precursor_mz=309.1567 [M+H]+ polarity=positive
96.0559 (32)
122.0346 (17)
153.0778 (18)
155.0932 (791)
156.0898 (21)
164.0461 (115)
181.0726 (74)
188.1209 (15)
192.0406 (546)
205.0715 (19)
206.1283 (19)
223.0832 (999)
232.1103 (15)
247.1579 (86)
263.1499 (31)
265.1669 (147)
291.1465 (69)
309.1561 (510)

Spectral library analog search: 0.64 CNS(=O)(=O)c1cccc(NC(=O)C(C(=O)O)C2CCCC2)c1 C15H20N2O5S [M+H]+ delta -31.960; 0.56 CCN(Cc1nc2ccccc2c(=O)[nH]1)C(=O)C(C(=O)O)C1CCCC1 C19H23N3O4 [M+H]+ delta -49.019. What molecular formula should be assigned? C14H20N4O4. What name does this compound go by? 2-cyclopentyl-2-({1-[(methylcarbamoyl)methyl]-1H-pyrazol-4-yl}carbamoyl)acetic acid. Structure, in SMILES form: CNC(=O)Cn1cc(NC(=O)C(C(=O)O)C2CCCC2)cn1. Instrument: Bruker timsTOF Pro 2. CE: 20 eV. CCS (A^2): 179.3.
